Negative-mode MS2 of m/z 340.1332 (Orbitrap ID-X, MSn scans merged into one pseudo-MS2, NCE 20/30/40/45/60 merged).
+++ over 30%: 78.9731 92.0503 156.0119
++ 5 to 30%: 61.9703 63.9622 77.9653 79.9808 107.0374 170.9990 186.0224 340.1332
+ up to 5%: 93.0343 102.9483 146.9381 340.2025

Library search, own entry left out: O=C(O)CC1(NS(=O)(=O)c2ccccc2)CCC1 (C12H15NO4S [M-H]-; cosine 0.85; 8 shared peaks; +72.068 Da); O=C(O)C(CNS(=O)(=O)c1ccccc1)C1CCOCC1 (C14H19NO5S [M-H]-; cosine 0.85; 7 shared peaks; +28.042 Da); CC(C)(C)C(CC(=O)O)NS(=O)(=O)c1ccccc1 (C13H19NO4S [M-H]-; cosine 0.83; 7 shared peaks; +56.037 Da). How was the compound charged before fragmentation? [M-H]-. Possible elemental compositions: C16H16FN7O (+1.3 ppm), C15H23N3O4S (-1.3 ppm), C12H21F2N3O6 (+1.9 ppm), C14H21FN5O2P (-3.6 ppm); 26 CHNOPSFCl formulas within 5 ppm. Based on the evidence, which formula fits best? C15H23N3O4S. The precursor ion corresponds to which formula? C15H22N3O4S-. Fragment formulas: 186.0224 C7H8NO3S-; 156.0119 C6H6NO2S-; 107.0374 C6H5NO-; 92.0503 C6H6N-; 79.9808 H2NO2S-; 78.9731 HNO2S-; 63.9622 O2S-; 61.9703 NOS-. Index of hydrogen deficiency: 6. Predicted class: Benzenoids > Benzene and substituted derivatives > Benzenesulfonamides. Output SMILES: CCN1CCCC1CNC(=O)c1cc(S(N)(=O)=O)ccc1OC. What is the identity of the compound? Levosulpiride.
